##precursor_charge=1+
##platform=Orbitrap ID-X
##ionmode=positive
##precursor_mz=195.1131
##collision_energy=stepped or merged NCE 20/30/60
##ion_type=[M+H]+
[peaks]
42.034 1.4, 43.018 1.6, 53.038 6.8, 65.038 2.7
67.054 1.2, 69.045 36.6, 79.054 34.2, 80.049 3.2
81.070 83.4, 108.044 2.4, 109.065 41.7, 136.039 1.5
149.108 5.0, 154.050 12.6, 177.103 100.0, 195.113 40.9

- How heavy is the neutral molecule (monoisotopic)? 194.1055
- Can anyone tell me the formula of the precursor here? C10H15N2O2+
- Note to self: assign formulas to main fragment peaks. 177.103 C10H13N2O+; 109.065 C7H9O+; 81.070 C6H9+
- Formula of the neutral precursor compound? C10H14N2O2
- Present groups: carboxylic acid; pyrazole
- SMILES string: O=C(O)C1CCCCC1n1cccn1
